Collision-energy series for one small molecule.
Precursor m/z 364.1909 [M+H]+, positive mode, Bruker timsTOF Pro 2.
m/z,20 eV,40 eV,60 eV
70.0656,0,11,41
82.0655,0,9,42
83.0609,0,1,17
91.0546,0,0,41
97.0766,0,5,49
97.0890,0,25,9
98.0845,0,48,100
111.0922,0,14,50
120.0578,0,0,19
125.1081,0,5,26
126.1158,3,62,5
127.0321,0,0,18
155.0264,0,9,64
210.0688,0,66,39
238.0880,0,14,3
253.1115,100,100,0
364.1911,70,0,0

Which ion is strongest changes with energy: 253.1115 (C13H18ClN2O+) at the low end, 98.0845 (C5H10N2+) at the high end.
- Product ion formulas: 253.1115 C13H18ClN2O+, 210.0688 C11H13ClNO+, 155.0264 C8H8ClO+, 127.0321 C7H8Cl+, 126.1158 C7H14N2+, 125.1081 C7H13N2+, 111.0922 C6H11N2+, 98.0845 C5H10N2+
- what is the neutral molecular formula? C18H26ClN5O
- Connectivity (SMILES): CCn1c(C)nnc1CN1CCN(CCOc2ccccc2Cl)CC1
- Any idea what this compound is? 1-[2-(2-chlorophenoxy)ethyl]-4-[(4-ethyl-5-methyl-4H-1,2,4-triazol-3-yl)methyl]piperazine
